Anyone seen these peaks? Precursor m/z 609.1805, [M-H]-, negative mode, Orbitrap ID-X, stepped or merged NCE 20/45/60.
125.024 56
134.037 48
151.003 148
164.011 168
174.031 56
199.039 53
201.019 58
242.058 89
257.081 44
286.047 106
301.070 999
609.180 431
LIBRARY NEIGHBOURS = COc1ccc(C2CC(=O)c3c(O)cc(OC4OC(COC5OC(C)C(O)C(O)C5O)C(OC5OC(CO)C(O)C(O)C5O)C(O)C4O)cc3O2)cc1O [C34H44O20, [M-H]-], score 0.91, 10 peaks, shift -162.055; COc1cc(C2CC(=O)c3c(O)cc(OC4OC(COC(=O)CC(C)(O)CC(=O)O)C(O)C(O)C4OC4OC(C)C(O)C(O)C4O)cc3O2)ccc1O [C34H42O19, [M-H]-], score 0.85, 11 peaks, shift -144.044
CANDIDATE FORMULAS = C27H33Cl2FN6O5 (+0.7 ppm), C37H36ClO2PS (+2.6 ppm), C28H34O15 (-3.3 ppm); 443 CHNOPSFCl formulas within 5 ppm
FORMULA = C28H34O15
PRECURSOR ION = C28H33O15-
CLASS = Flavonoids / Flavonoid glycosides
NP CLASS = Shikimates and Phenylpropanoids; Flavonoids; Flavanones
GROUPS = ketone; phenol; alcohol; methoxy; glycoside; benzene ring
NAME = Neohesperidin
SMILES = COc1ccc(C2CC(=O)c3c(O)cc(OC4OC(CO)C(O)C(O)C4OC4OC(C)C(O)C(O)C4O)cc3O2)cc1O
MAIN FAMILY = Rutaceae
